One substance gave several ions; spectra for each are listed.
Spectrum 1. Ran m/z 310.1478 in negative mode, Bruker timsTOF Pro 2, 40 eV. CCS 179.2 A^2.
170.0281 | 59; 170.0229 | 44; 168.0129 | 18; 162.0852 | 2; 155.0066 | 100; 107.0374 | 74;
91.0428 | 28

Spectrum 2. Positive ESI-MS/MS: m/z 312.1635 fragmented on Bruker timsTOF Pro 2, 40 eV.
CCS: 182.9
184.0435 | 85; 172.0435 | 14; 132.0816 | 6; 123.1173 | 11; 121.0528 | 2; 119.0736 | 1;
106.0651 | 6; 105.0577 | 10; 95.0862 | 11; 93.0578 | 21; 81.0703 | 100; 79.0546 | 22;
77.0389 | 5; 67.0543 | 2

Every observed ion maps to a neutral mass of 311.1551 from 310.1478 as [M-H]-, 311.1562 from 312.1635 as [M+H]+.
1. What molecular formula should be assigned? C16H25NO3S
2. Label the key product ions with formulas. from the [M+H]+ precursor, 184.0435 C8H10NO2S+; 172.0435 C7H10NO2S+; 93.0578 C6H7N+; 81.0703 C6H9+; 79.0546 C6H7+
3. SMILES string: CS(=O)(=O)c1ccc(NCCCC2CCCCC2O)cc1
4. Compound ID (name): 2-{3-[(4-methanesulfonylphenyl)amino]propyl}cyclohexan-1-ol
